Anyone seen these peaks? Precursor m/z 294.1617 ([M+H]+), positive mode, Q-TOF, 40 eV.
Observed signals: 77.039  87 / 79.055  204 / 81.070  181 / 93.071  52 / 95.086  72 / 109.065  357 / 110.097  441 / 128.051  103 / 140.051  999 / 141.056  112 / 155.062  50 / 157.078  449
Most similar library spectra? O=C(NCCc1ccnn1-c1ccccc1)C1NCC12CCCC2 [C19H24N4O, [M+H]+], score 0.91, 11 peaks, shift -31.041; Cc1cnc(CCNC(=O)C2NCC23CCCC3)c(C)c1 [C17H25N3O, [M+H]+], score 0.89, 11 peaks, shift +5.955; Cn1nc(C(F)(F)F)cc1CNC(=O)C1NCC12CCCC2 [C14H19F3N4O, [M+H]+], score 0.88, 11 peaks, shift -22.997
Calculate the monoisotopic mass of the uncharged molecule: 293.1540
Q: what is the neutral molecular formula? C15H20FN3O2
Translate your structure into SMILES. COc1ccnc(CNC(=O)C2NCC23CCCC3)c1F
